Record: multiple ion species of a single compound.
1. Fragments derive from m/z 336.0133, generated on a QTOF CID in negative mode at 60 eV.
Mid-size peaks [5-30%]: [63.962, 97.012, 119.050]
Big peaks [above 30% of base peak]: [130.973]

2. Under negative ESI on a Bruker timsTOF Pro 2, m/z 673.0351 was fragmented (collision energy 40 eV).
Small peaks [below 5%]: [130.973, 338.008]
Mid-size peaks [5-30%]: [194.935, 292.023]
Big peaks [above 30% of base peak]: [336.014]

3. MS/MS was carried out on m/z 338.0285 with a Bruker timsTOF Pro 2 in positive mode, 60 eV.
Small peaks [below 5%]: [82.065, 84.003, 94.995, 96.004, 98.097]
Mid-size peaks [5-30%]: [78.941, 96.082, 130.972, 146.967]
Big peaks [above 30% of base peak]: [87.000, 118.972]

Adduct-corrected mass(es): 337.0206 from 336.0133 as [M-H]-; 337.0212 from 673.0351 as [2M-H]-; 337.0212 from 338.0285 as [M+H]+.
1. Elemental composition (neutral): C12H16ClNO4S2
2. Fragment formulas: from the [M-H]- precursor, 130.973 C5H4ClS-; 97.012 C5H5S-; 63.962 O2S-
3. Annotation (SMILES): Cc1cc(S(=O)(=O)N2CCC(C(=O)O)C(C)C2)sc1Cl
4. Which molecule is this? 1-[(5-chloro-4-methylthiophen-2-yl)sulfonyl]-3-methylpiperidine-4-carboxylic acid
